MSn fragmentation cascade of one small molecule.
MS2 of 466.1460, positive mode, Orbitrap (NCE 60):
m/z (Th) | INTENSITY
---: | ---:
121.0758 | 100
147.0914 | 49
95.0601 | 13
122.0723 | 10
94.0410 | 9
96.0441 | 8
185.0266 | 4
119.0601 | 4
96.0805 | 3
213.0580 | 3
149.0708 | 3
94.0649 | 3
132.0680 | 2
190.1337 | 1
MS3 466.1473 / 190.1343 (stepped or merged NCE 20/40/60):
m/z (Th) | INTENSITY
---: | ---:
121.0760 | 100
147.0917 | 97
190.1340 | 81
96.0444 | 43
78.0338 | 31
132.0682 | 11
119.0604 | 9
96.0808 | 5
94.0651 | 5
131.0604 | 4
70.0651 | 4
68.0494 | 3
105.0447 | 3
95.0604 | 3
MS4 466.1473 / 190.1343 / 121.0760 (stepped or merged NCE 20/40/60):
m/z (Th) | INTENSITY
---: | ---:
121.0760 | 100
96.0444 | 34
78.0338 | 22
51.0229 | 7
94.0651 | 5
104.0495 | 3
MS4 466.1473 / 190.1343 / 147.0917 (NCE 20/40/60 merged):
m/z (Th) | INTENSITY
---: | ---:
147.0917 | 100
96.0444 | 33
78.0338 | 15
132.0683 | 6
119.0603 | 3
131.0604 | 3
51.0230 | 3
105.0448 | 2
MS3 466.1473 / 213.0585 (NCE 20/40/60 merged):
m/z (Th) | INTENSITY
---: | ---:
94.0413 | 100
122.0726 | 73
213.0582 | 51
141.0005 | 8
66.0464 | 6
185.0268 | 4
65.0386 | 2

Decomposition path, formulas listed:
C21H28N3O5S2+, minus C10H12O5S2 gives C11H16N3+, minus C4H7N gives C7H9N2+
C21H28N3O5S2+, minus C10H12O5S2 gives C11H16N3+, minus C2H5N gives C9H11N2+
C21H28N3O5S2+, minus C11H15N3O2S gives C10H13O3S+
- Ion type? [M+H]+
- Molecular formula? C21H27N3O5S2
- Proposed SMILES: CCOc1ccc(S(=O)(=O)C2CS(=O)(=O)CC2N2CCN(c3ccccn3)CC2)cc1
